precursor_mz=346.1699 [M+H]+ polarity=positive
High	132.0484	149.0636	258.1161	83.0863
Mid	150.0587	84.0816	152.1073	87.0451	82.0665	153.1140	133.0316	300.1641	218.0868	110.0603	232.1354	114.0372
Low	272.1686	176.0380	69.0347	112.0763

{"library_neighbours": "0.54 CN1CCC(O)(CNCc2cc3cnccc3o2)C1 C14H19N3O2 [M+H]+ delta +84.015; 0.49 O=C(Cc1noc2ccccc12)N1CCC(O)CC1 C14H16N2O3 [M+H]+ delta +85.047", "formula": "C16H27NO5S", "fragments": "258.1161 C12H20NO3S+, 150.0587 C5H12NO2S+, 149.0636 C6H13O2S+, 132.0484 C5H10NOS+, 83.0863 C6H11+", "diagnostic_ions": "84.0816 = tetrahydropyridinium (piperidine type)", "smiles": "CC(C)(C(=O)O)C(=O)N1CCC(S(=O)(=O)C2CCCCC2)CC1", "name": "3-[4-(cyclohexanesulfonyl)piperidin-1-yl]-2,2-dimethyl-3-oxopropanoic acid", "instrument": "Bruker timsTOF Pro 2", "collision_energy": "40 eV"}
